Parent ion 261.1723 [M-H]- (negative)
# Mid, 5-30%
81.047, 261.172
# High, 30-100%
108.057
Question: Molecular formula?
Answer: C14H22N4O
Question: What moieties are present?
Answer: urea, pyrimidine
Question: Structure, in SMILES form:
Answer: Cc1ncc(NC(=O)NCC2CCCCCC2)cn1
Question: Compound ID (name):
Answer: 1-(cycloheptylmethyl)-3-(2-methylpyrimidin-5-yl)urea
Question: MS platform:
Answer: Bruker timsTOF Pro 2
Question: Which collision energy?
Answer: stepped 20/40/60 eV
Question: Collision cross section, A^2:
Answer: 172.2
